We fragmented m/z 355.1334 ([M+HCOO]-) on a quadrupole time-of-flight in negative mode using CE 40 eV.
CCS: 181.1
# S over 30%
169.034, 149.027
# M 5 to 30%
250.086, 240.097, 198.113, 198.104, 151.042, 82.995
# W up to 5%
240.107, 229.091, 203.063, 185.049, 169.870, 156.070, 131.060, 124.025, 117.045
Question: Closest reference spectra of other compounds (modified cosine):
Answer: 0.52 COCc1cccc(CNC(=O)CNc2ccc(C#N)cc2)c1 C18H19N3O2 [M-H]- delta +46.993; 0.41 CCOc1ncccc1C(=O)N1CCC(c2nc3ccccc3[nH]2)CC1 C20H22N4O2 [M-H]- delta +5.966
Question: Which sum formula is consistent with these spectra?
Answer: C13H16F2N6O
Question: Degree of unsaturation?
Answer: 8
Question: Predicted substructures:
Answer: lactam; piperazine
Question: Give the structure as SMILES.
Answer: n1nc(C(F)F)n2nc(N3CCNC(=O)C3CCC)ccc12
Question: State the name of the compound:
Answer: 4-[3-(difluoromethyl)-[1,2,4]triazolo[4,3-b]pyridazin-6-yl]-3-propylpiperazin-2-one
